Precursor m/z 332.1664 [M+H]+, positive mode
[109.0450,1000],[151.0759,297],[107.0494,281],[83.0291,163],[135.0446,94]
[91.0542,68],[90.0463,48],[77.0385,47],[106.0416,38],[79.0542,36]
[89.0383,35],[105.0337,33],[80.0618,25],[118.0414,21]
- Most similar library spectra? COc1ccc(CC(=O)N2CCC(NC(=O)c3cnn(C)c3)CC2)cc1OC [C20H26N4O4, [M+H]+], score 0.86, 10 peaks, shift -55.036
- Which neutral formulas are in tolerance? C13H28Cl2FN3O (-0.7 ppm), C19H22FNO3 (+2.3 ppm), C15H21N7S (+3.7 ppm), C19H25NO2S (-4.5 ppm), C12H27FNO6P (+9.4 ppm); 40 CHNOPSFCl formulas within 10 ppm
- Give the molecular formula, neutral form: C19H22FNO3
- Functional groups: amide, methoxy, benzene ring, aryl fluoride
- Can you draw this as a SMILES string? COc1ccc(CCC(=O)N(C)Cc2ccccc2F)cc1OC
- Proposed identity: 3-(3,4-dimethoxyphenyl)-N-[(2-fluorophenyl)methyl]-N-methylpropanamide
- Instrument: Bruker timsTOF Pro 2
- Collision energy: 60 eV
- Collision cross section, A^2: 178.9
